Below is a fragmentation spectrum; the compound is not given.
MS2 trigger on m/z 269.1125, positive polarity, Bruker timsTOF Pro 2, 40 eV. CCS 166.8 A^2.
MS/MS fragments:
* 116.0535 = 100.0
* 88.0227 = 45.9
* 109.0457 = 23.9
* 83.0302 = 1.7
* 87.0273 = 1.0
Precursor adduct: [M+H]+
Monoisotopic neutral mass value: 268.1046
Any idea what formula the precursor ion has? C13H18FN2OS+
MS2 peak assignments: 116.0535 C5H10NS+; 109.0457 C7H6F+; 88.0227 C3H6NS+
What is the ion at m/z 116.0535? C5H10NS+
Assign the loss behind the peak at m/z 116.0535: C8H8FNO
Is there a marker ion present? 109.0457 = fluorobenzyl
Determine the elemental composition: C13H17FN2OS
From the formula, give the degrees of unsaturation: 6
Structural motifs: amide, tertiary amine, thioether, benzene ring, aryl fluoride
Canonical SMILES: O=C(CN1CCSCC1)NCc1ccc(F)cc1
